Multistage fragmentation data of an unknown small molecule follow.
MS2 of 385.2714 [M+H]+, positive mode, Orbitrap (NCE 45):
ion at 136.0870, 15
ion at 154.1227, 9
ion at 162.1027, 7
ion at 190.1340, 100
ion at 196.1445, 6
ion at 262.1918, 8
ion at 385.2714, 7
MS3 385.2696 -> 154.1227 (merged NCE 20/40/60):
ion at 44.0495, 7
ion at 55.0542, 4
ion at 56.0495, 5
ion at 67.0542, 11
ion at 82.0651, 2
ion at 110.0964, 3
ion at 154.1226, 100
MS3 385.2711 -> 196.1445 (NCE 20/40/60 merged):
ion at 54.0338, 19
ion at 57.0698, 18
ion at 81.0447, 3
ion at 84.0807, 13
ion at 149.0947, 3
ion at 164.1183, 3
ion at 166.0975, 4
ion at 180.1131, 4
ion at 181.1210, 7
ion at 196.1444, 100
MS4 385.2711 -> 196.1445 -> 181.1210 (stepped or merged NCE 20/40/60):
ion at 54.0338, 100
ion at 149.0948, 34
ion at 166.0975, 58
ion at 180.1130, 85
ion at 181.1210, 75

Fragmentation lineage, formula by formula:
C21H33N6O+ -(C11H15N3)-> C10H18N3O+ -(CH3)-> C9H15N3O+
Q: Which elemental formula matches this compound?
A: C21H32N6O
Q: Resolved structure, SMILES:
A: CCc1cc(N2CCCC(Nc3cc(COC)nc(C(C)(C)C)n3)C2)ncn1
